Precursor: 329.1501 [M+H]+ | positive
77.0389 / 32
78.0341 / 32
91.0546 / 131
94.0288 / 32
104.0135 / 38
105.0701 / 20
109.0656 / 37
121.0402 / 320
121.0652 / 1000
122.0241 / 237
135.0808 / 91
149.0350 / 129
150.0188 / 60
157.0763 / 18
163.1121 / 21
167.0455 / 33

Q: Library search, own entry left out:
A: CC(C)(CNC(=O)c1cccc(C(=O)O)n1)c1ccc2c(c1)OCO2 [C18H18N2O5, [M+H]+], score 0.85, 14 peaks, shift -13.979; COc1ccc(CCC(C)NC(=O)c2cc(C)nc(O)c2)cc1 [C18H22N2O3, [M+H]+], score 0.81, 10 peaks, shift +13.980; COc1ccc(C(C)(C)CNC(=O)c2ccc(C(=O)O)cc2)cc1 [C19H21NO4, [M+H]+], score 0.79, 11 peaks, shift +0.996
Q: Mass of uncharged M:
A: 328.1423
Q: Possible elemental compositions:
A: C18H20N2O4 (+1.6 ppm), C16H25O5P (-3.5 ppm), C17H23F2O2P (+7.5 ppm); 49 CHNOPSFCl formulas within 10 ppm
Q: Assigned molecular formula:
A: C18H20N2O4
Q: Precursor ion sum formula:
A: C18H21N2O4+
Q: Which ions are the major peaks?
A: 150.0188 C7H4NO3+; 149.0350 C7H5N2O2+; 135.0808 C9H11O+; 122.0241 C6H4NO2+; 121.0402 C6H5N2O+; 109.0656 C7H9O+; 104.0135 C6H2NO+; 91.0546 C7H7+
Q: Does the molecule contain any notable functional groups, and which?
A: carboxylic acid, amide, methoxy, benzene ring, pyridine
Q: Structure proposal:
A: COc1cccc(C(C)(C)CNC(=O)c2cccc(C(=O)O)n2)c1
Q: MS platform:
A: Bruker timsTOF Pro 2
Q: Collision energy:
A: 40 eV
Q: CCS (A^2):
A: 181.6
